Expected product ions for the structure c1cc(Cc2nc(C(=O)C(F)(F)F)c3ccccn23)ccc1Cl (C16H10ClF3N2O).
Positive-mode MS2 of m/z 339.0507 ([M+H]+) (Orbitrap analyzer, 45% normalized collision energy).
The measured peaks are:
119.036(4%)
125.015(34%) = C7H6Cl+
188.032(2%)
214.042(2%)
227.043(39%) = C10H6F3N2O+
241.053(6%) = C14H10ClN2+
269.048(100%) = C15H10ClN2O+
284.076(4%) = C16H10F2N2O+
287.058(35%)
339.050(10%) = C16H11ClF3N2O+
